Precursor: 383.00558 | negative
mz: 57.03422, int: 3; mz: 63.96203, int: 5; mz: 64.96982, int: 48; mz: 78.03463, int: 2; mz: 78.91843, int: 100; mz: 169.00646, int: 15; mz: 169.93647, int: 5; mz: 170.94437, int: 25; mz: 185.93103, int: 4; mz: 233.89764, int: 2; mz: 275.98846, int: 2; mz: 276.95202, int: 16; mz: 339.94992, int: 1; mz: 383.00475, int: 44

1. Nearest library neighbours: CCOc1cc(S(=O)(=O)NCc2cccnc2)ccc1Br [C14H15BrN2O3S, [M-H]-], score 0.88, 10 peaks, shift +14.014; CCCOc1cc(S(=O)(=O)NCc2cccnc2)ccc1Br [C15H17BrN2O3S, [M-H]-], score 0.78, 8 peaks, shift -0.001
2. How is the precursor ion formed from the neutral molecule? [M-H]-
3. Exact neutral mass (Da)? 384.0143
4. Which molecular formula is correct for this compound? C15H17BrN2O3S
5. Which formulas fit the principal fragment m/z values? 170.94437 C6H4BrO-; 169.93647 C6H3BrO-; 169.00646 C6H5N2O2S-; 78.91843 Br-; 64.96982 HO2S-; 63.96203 O2S-
6. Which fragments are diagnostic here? 78.91843 = bromide
7. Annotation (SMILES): CCCOc1cc(S(=O)(=O)NCc2ccncc2)ccc1Br
8. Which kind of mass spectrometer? Orbitrap ID-X, MSn scans merged into one pseudo-MS2
9. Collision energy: NCE 20/30/40/60 merged
